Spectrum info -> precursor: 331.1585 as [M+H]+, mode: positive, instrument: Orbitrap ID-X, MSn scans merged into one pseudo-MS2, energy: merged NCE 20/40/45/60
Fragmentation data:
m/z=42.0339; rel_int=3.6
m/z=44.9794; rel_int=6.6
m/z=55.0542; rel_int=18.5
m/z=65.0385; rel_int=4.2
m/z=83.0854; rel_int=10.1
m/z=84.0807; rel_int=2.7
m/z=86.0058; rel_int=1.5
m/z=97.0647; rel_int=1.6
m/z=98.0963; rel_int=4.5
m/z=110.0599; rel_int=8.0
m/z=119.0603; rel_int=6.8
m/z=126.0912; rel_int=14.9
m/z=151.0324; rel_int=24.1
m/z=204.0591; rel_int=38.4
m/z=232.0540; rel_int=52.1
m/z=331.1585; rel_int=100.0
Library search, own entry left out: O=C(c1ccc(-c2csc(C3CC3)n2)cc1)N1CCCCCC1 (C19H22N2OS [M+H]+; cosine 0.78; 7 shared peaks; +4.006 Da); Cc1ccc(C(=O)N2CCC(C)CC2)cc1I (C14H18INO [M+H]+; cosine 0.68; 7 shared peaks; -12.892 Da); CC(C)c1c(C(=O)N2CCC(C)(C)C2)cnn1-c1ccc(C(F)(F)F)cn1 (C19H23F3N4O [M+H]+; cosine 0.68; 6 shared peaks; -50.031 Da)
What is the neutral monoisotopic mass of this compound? 330.1514
Determine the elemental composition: C17H22N4OS
Peak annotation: 232.0540 C11H10N3OS+, 204.0591 C10H10N3S+, 151.0324 C7H7N2S+, 126.0912 C7H12NO+, 110.0599 C6H8NO+, 98.0963 C6H12N+, 83.0854 C6H11+, 55.0542 C4H7+
Which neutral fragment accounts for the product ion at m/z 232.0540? C6H13N
Proposed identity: 4-METHYL-N-[4-METHYL-5-(4-METHYLPIPERIDINE-1-CARBONYL)-1,3-THIAZOL-2-YL]PYRIDIN-2-AMINE
What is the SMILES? Cc1ccnc(Nc2nc(C)c(C(=O)N3CCC(C)CC3)s2)c1
